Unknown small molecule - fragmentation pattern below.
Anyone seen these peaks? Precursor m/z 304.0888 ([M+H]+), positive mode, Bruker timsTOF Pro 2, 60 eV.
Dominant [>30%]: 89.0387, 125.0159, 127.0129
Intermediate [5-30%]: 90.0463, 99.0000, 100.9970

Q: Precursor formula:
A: C12H19ClN3O2S+
Q: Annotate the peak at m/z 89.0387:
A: C7H5+
Q: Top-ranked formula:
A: C12H18ClN3O2S
Q: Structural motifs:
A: primary amine, sulfonamide, benzene ring, pyrrolidine, aryl chloride
Q: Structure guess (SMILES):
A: CN(Cc1ccc(Cl)cc1)S(=O)(=O)N1CCC(N)C1
